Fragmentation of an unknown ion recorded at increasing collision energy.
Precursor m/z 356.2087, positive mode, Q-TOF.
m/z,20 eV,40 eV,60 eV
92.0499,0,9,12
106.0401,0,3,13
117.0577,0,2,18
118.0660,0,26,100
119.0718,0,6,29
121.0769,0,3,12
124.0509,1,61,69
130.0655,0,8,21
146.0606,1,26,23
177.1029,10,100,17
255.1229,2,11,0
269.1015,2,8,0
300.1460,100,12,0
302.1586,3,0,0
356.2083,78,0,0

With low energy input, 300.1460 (C15H18N5O2+) is the prominent product ion; with high energy input, 118.0660 (C8H8N+) is.
Q: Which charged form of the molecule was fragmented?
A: [M+H]+
Q: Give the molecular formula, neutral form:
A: C19H25N5O2
Q: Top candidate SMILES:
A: CC(C)COc1cncc(NCC2CC(=O)N(C)C2c2cccnc2)n1
